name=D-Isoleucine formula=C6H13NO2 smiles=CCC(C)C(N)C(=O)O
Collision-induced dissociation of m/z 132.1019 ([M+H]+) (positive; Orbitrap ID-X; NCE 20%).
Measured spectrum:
major [above 30% of base peak]:
86.096
moderate [5-30%]:
69.069
minor [below 5%]:
44.049, 132.101
